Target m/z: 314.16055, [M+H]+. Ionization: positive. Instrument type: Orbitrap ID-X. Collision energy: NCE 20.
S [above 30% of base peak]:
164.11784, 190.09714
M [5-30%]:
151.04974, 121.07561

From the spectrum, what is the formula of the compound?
C16H19N5O2
SMILES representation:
COc1ncccc1NC(=O)N1CCN(c2ccccn2)CC1
